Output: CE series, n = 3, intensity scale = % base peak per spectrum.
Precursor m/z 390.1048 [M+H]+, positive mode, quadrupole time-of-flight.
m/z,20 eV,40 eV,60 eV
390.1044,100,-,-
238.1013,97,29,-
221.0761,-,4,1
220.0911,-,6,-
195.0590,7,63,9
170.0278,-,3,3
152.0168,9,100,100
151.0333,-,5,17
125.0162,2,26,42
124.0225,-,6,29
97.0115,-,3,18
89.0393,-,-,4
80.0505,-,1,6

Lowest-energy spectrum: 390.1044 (C19H21ClN3O2S+) on top. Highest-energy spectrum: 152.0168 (C7H6NOS+) on top.
What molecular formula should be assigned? C19H20ClN3O2S. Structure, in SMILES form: O=C(Cc1ccccc1Cl)N1CCN(C(=O)c2csc(C3CC3)n2)CC1. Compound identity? 2-(2-chlorophenyl)-1-[4-(2-cyclopropyl-1,3-thiazole-4-carbonyl)piperazin-1-yl]ethan-1-one.
